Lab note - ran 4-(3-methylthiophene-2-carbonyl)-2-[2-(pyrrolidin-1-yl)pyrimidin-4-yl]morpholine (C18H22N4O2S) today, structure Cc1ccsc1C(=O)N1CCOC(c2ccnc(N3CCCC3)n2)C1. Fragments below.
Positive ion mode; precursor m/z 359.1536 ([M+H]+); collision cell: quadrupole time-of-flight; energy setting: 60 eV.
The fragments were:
97.011  9
108.056  8
125.006  100
150.067  24
168.049  6
178.098  3
190.098  6
192.114  9
CCS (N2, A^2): 183.5
